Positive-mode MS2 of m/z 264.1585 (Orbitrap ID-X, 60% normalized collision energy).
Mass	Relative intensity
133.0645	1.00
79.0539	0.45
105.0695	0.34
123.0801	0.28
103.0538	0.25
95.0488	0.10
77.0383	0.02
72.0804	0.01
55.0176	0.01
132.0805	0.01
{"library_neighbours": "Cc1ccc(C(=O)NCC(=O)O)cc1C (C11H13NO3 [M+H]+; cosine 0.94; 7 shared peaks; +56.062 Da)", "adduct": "[M+H]+", "neutral_mass": "263.1521", "candidate_formulas": "C10H22ClN5O (-0.2 ppm), C9H22N5O2P (+0.4 ppm), C8H18FN7O2 (+2.4 ppm), C13H23F2NS (-2.7 ppm), C15H21NO3 (-3.5 ppm)", "formula": "C15H21NO3", "fragments": "133.0645 C9H9O+, 105.0695 C8H9+, 103.0538 C8H7+, 95.0488 C6H7O+, 79.0539 C6H7+", "smiles": "CCc1ccc(C(=O)N(CCC(=O)O)C(C)C)cc1"}
